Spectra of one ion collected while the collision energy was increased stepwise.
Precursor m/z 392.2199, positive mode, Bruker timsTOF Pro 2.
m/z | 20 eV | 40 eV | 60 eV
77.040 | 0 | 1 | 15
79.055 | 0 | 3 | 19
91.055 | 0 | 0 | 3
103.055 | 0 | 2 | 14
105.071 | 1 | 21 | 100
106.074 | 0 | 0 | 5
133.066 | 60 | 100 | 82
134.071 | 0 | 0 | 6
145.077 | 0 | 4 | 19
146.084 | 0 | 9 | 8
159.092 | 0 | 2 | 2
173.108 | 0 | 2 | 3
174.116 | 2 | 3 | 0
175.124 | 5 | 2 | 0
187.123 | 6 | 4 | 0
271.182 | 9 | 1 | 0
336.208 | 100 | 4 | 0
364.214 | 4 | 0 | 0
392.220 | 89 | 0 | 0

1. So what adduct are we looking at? [M+H]+
2. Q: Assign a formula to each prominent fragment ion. 145.077 C9H9N2+; 133.066 C9H9O+; 105.071 C8H9+; 103.055 C8H7+; 79.055 C6H7+; 77.040 C6H5+
3. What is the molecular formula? C21H25N7O
4. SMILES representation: Cc1ccc(C(=O)NCC23CCCC2CN(c2ccc4nnnn4n2)C3)c(C)c1
